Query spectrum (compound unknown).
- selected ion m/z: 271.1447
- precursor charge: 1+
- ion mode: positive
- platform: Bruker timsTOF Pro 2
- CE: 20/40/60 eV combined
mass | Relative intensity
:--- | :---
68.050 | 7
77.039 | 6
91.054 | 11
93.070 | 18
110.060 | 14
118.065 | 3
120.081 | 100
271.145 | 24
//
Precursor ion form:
[M+H-CH3OH]+
What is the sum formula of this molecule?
C17H22N2O3
Write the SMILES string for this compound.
COCc1ccccc1CNC(=O)CCc1c(C)noc1C
